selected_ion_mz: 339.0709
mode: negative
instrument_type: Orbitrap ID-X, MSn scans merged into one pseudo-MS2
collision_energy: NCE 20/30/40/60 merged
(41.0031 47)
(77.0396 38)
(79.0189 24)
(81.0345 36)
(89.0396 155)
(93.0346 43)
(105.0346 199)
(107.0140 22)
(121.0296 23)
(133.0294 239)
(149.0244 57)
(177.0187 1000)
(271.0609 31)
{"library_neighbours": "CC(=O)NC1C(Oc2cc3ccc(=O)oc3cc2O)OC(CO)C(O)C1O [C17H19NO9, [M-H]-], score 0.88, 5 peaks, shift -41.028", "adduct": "[M-H]-", "neutral_mass": "340.0794", "formula": "C15H16O9", "fragments": "271.0609 C15H11O5-, 177.0187 C9H5O4-, 149.0244 C8H5O3-, 133.0294 C8H5O2-, 81.0345 C5H5O-, 41.0031 C2HO-", "neutral_losses": "C6H10O5 (an anhydrohexose) to 177.0187", "np_class": "Shikimates and Phenylpropanoids; Coumarins; Simple coumarins", "name": "Cichoriin", "smiles": "O=c1ccc2cc(O)c(OC3OC(CO)C(O)C(O)C3O)cc2o1"}
